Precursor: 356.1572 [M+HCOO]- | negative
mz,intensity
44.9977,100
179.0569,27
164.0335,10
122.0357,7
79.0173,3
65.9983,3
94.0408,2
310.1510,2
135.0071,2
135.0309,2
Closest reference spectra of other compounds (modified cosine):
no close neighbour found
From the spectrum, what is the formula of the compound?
C13H21N5O4
Best-matching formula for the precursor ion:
C14H22N5O6-
What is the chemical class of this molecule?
Purines and purine derivatives
SMILES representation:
O=c1n(C)c(=O)c2c(ncn2CC(O)CN(C)CCO)n1C
Compound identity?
Xanthinol
MS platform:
Orbitrap ID-X, MSn scans merged into one pseudo-MS2
Which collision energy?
merged NCE 15/20/40/60
